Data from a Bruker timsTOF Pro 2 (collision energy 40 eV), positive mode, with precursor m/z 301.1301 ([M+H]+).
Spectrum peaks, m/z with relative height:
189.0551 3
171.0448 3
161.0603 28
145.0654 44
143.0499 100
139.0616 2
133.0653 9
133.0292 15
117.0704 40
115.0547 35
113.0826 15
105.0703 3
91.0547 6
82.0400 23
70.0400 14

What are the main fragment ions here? 145.0654 C10H9O+, 143.0499 C10H7O+, 117.0704 C9H9+
What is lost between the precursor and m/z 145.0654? C5H8N4O2
What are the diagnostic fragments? 91.0547 = benzyl/tropylium
Which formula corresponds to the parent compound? C15H16N4O3
Structure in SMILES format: CN(Cc1nnc[nH]1)C(=O)C1(C)Cc2ccccc2C(=O)O1
